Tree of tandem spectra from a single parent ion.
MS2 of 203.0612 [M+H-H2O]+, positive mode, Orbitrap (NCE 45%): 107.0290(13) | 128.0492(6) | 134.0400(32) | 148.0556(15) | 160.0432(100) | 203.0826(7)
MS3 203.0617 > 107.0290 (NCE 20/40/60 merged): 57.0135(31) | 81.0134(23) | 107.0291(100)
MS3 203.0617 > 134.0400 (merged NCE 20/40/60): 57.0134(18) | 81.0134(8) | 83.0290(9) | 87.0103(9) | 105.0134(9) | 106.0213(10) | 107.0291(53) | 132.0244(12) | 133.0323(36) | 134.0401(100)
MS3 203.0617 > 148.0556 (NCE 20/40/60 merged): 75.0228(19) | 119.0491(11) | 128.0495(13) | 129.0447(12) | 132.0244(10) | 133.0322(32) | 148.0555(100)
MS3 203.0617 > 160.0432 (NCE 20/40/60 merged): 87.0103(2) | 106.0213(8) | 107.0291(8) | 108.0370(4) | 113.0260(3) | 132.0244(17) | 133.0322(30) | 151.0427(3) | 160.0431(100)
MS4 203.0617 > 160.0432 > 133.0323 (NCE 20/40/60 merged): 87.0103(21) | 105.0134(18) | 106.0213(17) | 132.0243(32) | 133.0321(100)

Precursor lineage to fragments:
C11H8FN2O+ -(C2HNO)-> C9H7FN+
C11H8FN2O+ -(C2H3O)-> C9H5FN2+ -(CHN)-> C8H4FN+
Molecular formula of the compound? C11H9FN2O2. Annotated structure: Cc1cc(C(=O)O)nn1-c1ccc(F)cc1.
